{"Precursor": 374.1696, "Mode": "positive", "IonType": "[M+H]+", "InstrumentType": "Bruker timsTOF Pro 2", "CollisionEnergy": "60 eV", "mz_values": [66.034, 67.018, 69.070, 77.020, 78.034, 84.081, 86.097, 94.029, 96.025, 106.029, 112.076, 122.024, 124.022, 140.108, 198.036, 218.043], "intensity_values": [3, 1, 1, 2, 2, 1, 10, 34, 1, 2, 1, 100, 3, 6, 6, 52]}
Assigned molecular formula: C17H22F3N3O3. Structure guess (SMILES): CC(Oc1ncccc1C(=O)NCCC(=O)N1CCCCC1)C(F)(F)F.
